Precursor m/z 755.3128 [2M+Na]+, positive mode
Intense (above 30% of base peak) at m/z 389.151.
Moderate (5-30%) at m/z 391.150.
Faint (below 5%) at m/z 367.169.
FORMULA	C18H26N2O4S
FRAGMENTS	389.151 C18H26N2NaO4S+
INSTRUMENT	Bruker timsTOF Pro 2
COLLISION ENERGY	stepped 20/40/60 eV
CCS	270.0
